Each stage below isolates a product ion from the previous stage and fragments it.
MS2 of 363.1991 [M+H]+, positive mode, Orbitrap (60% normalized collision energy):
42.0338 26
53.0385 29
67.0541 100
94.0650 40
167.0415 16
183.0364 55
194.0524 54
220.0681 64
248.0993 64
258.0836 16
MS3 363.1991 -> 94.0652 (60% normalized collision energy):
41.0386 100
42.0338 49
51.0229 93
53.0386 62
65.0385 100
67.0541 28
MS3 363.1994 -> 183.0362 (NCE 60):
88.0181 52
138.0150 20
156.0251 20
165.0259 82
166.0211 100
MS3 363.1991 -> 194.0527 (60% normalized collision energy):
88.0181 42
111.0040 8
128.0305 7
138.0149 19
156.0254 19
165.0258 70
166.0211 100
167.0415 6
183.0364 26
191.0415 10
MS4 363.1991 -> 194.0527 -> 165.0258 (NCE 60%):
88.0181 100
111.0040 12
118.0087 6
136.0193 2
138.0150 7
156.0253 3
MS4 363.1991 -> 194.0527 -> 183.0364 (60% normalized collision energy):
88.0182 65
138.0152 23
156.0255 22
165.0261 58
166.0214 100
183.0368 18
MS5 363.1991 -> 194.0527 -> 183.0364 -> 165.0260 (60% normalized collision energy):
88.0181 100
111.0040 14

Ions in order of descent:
C19H25F2N4O+ -(C13H17F2N3O)-> C6H8N+
C19H25F2N4O+ -(C10H19NO)-> C9H6F2N3+ -(CH3N)-> C8H3F2N2+
FORMULA	C19H24F2N4O
SMILES	CCCC(C)NC(=O)C1CCCN(c2cnc3cc(F)c(F)cc3n2)C1
